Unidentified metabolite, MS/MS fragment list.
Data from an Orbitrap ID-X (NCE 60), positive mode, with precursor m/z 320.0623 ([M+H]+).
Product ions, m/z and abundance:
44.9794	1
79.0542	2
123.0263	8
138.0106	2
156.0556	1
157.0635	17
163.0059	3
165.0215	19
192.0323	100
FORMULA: C15H14ClN3OS
GROUPS: alcohol; aniline nitrogen; benzene ring; thiophene; pyrimidine; aryl chloride
SMILES: OC(CCNc1ncnc2ccc(Cl)cc12)c1ccsc1
